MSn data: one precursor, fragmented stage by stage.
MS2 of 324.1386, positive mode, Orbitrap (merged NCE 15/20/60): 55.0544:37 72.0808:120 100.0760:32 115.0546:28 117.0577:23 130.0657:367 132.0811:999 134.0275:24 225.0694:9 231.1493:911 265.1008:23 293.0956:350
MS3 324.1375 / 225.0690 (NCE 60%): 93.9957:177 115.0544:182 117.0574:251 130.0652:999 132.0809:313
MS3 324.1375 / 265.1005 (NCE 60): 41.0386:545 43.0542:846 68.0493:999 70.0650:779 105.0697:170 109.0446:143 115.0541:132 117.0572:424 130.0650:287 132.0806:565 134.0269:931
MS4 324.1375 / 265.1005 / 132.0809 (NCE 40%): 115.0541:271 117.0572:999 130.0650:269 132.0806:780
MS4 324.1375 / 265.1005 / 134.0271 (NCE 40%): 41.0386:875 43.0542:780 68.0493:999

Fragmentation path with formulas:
C15H22N3O3S+, minus C5H9NO gives C10H13N2O2S+
C15H22N3O3S+, minus C2H5NO gives C13H17N2O2S+, minus C4H7NO2S gives C9H10N+
C15H22N3O3S+, minus C2H5NO gives C13H17N2O2S+, minus C9H9N gives C4H8NO2S+
adduct: [M+H]+
formula: C15H21N3O3S
smiles: c1cccc2c1CN(S(=O)(=O)NC)C(C(=O)N1CCCC1)C2
